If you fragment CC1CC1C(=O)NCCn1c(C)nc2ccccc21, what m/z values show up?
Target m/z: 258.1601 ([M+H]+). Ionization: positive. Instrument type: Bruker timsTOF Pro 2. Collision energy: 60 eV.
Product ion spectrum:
mass       RA
65.038     7
68.025     4
83.049     100
92.050     38
111.068    16
126.092    17
133.077    54
